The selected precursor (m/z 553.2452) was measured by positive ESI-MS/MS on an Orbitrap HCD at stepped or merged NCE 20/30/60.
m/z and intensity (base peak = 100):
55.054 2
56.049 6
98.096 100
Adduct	[M+H]+
Fragments	98.096 C6H12N+; 56.049 C3H6N+
Formula	C32H32N4O5
Smiles	Cc1ccc(NC(=O)c2ccc3c(c2)OCCO3)cc1NC(=O)c1ccc2nc(OCCN3CCCC3)ccc2c1
